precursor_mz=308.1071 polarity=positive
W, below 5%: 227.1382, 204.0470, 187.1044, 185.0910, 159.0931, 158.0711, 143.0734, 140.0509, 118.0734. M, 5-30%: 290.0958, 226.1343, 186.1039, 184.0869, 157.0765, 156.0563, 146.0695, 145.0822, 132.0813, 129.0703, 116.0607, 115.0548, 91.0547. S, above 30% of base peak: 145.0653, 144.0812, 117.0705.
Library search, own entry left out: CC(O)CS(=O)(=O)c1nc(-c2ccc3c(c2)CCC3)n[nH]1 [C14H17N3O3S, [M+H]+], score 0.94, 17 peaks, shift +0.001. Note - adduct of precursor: [M+H]+. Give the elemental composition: C14H17N3O3S. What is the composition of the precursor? C14H18N3O3S+. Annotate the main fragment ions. 290.0958 C14H16N3O2S+; 186.1039 C11H12N3+; 184.0869 C11H10N3+; 156.0563 C9H6N3+; 117.0705 C9H9+; 115.0548 C9H7+; 91.0547 C7H7+. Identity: 3-{[3-(2,3-dihydro-1H-inden-5-yl)-1H-1,2,4-triazol-5-yl]sulfonyl}propan-1-ol. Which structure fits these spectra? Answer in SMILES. C(CO)CS(=O)(=O)c1nc(-c2ccc3c(c2)CCC3)n[nH]1. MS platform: Bruker timsTOF Pro 2. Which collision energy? 40 eV. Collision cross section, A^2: 174.6.
